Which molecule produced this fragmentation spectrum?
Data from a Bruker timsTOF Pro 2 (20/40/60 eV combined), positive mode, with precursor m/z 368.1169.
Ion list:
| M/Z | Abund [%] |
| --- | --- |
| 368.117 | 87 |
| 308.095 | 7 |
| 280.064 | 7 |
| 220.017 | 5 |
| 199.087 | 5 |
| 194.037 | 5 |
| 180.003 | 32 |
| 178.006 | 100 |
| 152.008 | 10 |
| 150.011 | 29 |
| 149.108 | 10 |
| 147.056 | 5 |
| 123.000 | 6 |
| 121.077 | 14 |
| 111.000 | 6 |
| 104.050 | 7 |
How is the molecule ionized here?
[M+H]+
Identify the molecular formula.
C20H18ClN3O2
Translate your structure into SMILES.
Cc1onc(-c2ccccc2Cl)c1C(=O)Nc1ccc(C2CCC2)cn1
